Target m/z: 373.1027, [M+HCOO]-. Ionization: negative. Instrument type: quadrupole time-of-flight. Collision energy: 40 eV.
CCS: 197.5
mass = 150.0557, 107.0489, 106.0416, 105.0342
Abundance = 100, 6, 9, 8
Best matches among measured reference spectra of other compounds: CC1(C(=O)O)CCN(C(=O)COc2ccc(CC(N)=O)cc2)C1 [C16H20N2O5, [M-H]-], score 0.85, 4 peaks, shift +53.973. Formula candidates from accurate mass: C9H17F5N2O5 (-3.9 ppm), C17H16N2O5 (-4.3 ppm), C16H22FO2PS (-5.2 ppm), C8H18F2N8S2 (-5.8 ppm); 71 CHNOPSFCl formulas within 10 ppm. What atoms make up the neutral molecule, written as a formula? C17H16N2O5. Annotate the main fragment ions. 150.0557 C8H8NO2-; 107.0489 C7H7O-; 106.0416 C7H6O-; 105.0342 C7H5O-. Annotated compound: N-[(1,3-dioxaindan-4-yl)methyl]-2-(2-methyl-3-nitrophenyl)acetamide. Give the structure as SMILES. Cc1c(CC(=O)NCc2cccc3c2OCO3)cccc1[N+](=O)[O-].
